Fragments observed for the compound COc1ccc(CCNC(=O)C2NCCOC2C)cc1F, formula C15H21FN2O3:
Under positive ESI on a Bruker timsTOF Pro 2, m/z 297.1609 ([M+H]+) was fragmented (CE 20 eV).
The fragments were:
100.077 (100)  297.162 (50)  153.072 (10)  170.099 (10)
